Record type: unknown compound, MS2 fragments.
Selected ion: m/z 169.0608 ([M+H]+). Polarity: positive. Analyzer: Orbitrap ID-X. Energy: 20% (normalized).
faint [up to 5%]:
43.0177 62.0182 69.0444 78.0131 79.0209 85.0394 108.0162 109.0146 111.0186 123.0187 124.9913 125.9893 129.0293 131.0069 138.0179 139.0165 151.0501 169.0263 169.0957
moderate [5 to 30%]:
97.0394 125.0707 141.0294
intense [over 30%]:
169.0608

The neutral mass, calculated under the [M+H]+ assumption, is 169.0608 - 1.0073 = 168.0535 Da.
There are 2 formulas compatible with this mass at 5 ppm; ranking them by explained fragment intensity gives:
C7H8N2O3 +0.2 ppm, 76%
C5H10F2N2S +1.5 ppm, 17%
Unlike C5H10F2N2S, C7H8N2O3 can explain m/z 97.0394, namely as C4H5N2O+.
Best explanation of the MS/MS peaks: C7H8N2O3 (+0.2 ppm, RDBE 5).
Going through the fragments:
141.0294 C5H5N2O3+, loss of ethylene (C2H4)
125.0707 C6H9N2O+, loss of carbon dioxide (CO2)
97.0394 C4H5N2O+, loss of C3H4O2
Thus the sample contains 6,7-DIHYDRO-5H-PYRAZOLO[5,1-B][1,3]OXAZINE-3-CARBOXYLIC ACID (C7H8N2O3), drawn as O=C(O)c1cnn2c1OCCC2.
